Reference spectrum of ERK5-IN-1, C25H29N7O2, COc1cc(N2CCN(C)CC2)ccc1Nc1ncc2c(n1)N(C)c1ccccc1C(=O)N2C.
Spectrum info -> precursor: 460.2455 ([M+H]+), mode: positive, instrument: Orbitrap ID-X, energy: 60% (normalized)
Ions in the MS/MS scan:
strong (>30%): 58.065 [C3H8N+] 70.065 [C4H8N+] 71.073 [C4H9N+] 162.092 [C10H12NO+] 191.118 [C11H15N2O+] 214.098
medium (5-30%): 72.081 [C4H10N+] 134.060 [C8H8NO+] 136.076 [C8H10NO+] 369.147 [C21H17N6O+] 375.158 [C20H19N6O2+] 399.194 [C23H23N6O+]
